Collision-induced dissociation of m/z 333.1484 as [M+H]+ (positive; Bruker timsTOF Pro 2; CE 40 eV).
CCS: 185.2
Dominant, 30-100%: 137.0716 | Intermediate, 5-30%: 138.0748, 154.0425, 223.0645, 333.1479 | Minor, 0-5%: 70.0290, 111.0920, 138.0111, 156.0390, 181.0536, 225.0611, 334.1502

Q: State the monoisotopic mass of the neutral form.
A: 332.1404
Q: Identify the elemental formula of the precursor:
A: C17H22ClN4O+
Q: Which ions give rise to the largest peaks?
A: 223.0645 C11H12ClN2O+, 181.0536 C9H10ClN2+, 154.0425 C8H9ClN+, 137.0716 C7H9N2O+
Q: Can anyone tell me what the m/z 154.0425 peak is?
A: C8H9ClN+
Q: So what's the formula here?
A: C17H21ClN4O
Q: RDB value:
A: 9
Q: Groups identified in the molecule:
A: amide; aniline nitrogen; benzene ring; piperazine; pyrazole; aryl chloride
Q: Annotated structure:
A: CCc1cc(C(=O)N2CCN(c3ccccc3Cl)CC2)n(C)n1
